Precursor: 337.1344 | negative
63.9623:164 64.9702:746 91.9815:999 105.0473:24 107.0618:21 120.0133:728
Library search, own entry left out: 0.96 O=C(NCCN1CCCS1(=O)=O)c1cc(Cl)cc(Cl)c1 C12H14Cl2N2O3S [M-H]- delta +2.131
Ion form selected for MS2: [M-H]-
Provide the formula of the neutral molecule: C15H22N4O3S
Major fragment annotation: 120.0133 C3H6NO2S-; 91.9815 CH2NO2S-; 64.9702 HO2S-; 63.9623 O2S-
Q: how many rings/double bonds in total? 7
Give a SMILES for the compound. O=C(c1n[nH]c2c1CCC2)N1CCCC(N2CCCS2(=O)=O)C1
Instrument: Bruker timsTOF Pro 2
Which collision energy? 60 eV
CCS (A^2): 178.5
